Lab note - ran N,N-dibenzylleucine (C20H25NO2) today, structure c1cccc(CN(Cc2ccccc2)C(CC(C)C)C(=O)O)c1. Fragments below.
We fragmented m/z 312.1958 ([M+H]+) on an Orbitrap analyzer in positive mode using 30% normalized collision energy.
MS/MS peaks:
DOMINANT, 30-100%: m/z 91.054
INTERMEDIATE, 5-30%: m/z 181.101 220.133
MINOR, 0-5%: m/z 88.039 174.128 176.143 202.134 312.196
